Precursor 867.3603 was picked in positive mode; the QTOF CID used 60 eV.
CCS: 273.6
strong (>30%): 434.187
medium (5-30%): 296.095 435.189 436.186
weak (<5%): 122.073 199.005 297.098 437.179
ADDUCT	[2M+H]+
FORMULA	C20H27N5O4S
SMILES	COc1ccc(C(=O)NCc2nnc3n2CCC3)cc1S(=O)(=O)N1CCCCC1C
